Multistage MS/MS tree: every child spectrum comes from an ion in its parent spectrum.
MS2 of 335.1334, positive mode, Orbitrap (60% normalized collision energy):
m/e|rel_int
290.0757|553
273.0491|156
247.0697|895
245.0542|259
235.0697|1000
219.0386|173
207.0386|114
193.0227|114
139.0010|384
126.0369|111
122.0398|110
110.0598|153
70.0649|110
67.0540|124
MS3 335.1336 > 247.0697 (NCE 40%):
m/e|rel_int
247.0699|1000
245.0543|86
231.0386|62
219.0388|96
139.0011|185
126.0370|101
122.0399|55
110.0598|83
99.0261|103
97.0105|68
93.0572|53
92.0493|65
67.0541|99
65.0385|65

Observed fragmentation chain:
C16H20FN4OS+ -(C3H8N2O)-> C13H12FN2S+
Adduct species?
[M+H]+
Based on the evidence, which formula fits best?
C16H19FN4OS
Assigned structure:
CCNC(=O)N1CCCC(c2nnc(-c3ccccc3F)s2)C1
